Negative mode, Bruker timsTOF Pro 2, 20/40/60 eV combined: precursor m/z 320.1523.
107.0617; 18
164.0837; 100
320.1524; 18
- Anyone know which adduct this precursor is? [M-H]-
- Neutral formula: C18H19N5O
- Which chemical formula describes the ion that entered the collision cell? C18H18N5O-
- Label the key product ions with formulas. 164.0837 C8H10N3O-, 107.0617 C6H7N2-
- Rings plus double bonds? 12
- Which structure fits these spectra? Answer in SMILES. CN(Cc1cc(-c2ccccc2)[nH]n1)C(=O)c1cc(C2CC2)[nH]n1
